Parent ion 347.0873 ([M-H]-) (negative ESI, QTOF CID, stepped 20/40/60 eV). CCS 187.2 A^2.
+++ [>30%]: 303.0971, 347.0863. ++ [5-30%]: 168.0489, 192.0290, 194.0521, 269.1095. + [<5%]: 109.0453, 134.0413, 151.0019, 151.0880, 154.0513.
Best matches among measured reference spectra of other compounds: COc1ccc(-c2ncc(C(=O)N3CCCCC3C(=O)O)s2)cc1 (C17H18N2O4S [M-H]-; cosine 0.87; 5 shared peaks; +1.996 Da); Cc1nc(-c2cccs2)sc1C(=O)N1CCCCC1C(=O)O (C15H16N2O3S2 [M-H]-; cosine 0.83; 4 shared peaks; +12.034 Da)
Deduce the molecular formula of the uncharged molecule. C17H17FN2O3S
What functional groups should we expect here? carboxylic acid; amide; benzene ring; piperidine; thiazole; aryl fluoride
Connectivity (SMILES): C(=O)(c1cnc(Cc2ccc(F)cc2)s1)N1CCCCC1C(=O)O
What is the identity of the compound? (2R)-1-{2-[(4-fluorophenyl)methyl]-1,3-thiazole-5-carbonyl}piperidine-2-carboxylic acid
